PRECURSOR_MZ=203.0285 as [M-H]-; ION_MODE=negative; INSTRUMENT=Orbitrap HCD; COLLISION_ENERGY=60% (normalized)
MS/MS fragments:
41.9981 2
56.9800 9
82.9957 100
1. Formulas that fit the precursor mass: C10H8N2OS (+0.2 ppm), C9H10ClFO2 (+2.2 ppm), C5H11F2O4P (-2.6 ppm), C8H10FO3P (+3.0 ppm), C6H11ClF2O3 (-3.4 ppm); 6 CHNOPSFCl formulas within 5 ppm
2. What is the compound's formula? C10H8N2OS
3. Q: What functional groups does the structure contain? amide, pyridine, thiophene
4. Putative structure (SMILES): O=C(Nc1cccnc1)c1cccs1
